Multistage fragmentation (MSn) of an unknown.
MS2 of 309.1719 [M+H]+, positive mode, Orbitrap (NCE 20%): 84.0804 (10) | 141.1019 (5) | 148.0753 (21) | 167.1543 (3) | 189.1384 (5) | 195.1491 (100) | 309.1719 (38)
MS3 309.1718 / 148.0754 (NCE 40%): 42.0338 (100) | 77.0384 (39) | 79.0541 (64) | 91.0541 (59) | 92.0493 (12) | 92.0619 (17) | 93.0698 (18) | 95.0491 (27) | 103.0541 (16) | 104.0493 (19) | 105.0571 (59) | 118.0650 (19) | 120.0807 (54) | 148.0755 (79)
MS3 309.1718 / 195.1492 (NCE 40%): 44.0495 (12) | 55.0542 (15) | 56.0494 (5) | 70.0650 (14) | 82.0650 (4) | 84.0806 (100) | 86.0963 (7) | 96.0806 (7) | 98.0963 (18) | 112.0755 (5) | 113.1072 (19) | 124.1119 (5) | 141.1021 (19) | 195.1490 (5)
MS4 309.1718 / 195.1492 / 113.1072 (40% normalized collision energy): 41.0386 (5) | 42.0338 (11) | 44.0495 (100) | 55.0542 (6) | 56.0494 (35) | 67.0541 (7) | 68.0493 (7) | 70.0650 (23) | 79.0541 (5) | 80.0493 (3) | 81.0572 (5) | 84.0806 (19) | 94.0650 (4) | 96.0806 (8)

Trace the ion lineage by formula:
C15H22FN4O2+, minus C6H12FN3O gives C9H10NO+
C15H22FN4O2+, minus C4H3FN2O gives C11H19N2O+, minus C5H6O gives C6H13N2+
Identify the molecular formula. C15H21FN4O2. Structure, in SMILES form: O=C1NCCCCC1N1CCC(Oc2ncc(F)cn2)CC1.
